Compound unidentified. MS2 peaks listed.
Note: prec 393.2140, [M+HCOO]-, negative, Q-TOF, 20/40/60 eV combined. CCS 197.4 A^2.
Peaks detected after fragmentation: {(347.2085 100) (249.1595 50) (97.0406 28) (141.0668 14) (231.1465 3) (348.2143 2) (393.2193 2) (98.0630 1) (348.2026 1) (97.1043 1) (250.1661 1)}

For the [M+HCOO]- case the neutral comes to 393.2140 - 44.9982 = 348.2158 Da.
20 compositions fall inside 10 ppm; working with C18H28N4O3 (-1.0 ppm; RDBE 7).
Key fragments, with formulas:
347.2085 C18H27N4O3-, loss of formic acid from the adduct (CH2O2)
249.1595 C14H21N2O2-, loss of C5H8N2O3
141.0668 C6H9N2O2-, loss of C13H20N2O3
97.0406 C4H5N2O-, loss of C15H24N2O4
These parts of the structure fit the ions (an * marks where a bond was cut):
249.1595 *C1CN(CC(=O)NCCC2=CCCCC2)CC1O
97.0406 *Oc1cnn(C)c1
All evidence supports C18H28N4O3 with the connectivity Cn1cc(OC2CN(CC(=O)NCCC3=CCCCC3)CC2O)cn1.
